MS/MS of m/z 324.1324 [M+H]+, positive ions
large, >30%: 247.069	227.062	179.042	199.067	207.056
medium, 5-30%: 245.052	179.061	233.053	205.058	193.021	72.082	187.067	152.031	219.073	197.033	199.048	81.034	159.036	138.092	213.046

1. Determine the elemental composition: C16H16F3N3O
2. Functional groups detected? lactam; aniline nitrogen; nitrile; benzene ring; trifluoromethyl
3. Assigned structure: N#Cc1cc(NCC2CC(=O)N(C3CC3)C2)ccc1C(F)(F)F
4. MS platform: Bruker timsTOF Pro 2
5. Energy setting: 40 eV
6. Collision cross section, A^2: 173.1
